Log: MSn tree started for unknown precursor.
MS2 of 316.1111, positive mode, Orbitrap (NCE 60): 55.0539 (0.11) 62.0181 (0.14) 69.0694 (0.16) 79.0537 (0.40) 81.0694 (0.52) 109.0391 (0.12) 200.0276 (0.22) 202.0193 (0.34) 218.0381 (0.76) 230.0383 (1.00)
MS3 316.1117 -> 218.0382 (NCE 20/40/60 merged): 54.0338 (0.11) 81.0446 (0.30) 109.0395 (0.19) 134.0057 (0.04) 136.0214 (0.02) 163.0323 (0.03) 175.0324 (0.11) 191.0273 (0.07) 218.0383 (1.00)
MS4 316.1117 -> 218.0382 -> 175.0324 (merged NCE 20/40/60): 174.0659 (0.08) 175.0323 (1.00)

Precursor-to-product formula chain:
C16H18N3O2S+ -(C6H10O)-> C10H8N3OS+ -(CHNO)-> C9H7N2S+
1. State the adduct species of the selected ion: [M+H]+
2. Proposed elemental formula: C16H17N3O2S
3. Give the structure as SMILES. O=c1c2cc(-c3cccs3)nn2ccn1CC1CCCOC1
